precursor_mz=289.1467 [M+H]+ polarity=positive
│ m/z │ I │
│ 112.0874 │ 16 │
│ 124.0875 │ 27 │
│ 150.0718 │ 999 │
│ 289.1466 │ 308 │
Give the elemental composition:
C15H17FN4O
What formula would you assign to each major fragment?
150.0718 C9H9FN+
Resolved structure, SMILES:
Cc1cc(NC(=O)CN2CCc3ccc(F)cc32)n(C)n1
Instrument:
Bruker timsTOF Pro 2
Collision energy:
20 eV
CCS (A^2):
169.7
